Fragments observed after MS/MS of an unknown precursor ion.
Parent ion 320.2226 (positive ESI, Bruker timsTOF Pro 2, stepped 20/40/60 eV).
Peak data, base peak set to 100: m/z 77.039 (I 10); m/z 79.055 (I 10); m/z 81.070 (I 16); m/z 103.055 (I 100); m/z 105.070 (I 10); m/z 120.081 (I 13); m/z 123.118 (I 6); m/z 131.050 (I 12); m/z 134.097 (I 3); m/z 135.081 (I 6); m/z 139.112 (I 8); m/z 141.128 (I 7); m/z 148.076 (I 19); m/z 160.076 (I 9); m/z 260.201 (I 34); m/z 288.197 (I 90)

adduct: [M+H]+
neutral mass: 319.2147
precursor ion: C19H30NO3+
fragments: 288.197 C18H26NO2+; 260.201 C17H26NO+; 103.055 C8H7+
neutral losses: CH4O (methanol) to 288.197
diagnostic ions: 77.039 = phenyl
formula: C19H29NO3
rdbe: 6
groups: amide; methoxy; benzene ring
smiles: COC(C)(C(=O)NCC1CCCOC1C(C)C)c1ccccc1
